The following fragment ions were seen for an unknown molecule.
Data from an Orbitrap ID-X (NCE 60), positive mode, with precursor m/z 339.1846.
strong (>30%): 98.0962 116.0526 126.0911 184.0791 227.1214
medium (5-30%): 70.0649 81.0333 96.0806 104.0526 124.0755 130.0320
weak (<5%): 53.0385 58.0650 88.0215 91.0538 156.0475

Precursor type [M+H]+; M(neutral) = 339.1846 - 1.0073 = 338.1773 Da.
Entry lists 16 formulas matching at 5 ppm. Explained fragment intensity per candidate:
C16H26N4O2S -1.0 ppm, 100%
C9H23FN10OS +3.6 ppm, 100%
C13H27FN4O3S -4.3 ppm, 99%
Fragment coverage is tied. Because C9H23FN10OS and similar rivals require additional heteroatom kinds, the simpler C16H26N4O2S is chosen (-1.0 ppm; RDBE 6).
Fragment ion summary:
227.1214 C11H19N2OS+, loss of C5H8N2O
184.0791 C9H14NOS+, loss of C7H13N3O
126.0911 C7H12NO+, loss of C9H15N3OS
124.0755 C7H10NO+, loss of C9H17N3OS
116.0526 C5H10NS+, loss of C11H17N3O2
98.0962 C6H12N+, loss of C10H15N3O2S
96.0806 C6H10N+, loss of C10H17N3O2S
81.0333 C5H5O+, loss of C11H22N4OS
70.0649 C4H8N+, loss of C12H19N3O2S
Here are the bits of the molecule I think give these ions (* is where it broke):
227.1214 *CN1CCCC(C(=O)N2CCSCC2)C1
126.0911 *CN1CCCC(C(*)=O)C1
124.0755 *CN1CCCC(C(*)=O)C1
98.0962 *CN1CCCC(*)C1
Final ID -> CC(C)c1noc(CN2CCCC(C(=O)N3CCSCC3)C2)n1 | C16H26N4O2S
The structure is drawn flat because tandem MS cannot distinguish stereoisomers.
